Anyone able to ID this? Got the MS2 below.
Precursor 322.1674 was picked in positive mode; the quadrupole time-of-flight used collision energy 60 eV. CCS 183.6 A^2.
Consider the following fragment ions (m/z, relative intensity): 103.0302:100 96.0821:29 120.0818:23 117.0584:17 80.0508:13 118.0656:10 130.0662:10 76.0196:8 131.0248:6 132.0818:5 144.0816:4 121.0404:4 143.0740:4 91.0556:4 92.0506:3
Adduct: [M+H]+
Formula: C18H19N5O
Smiles: CN1CCC(CNC(=O)c2ccc(C#N)cn2)C1c1cccnc1
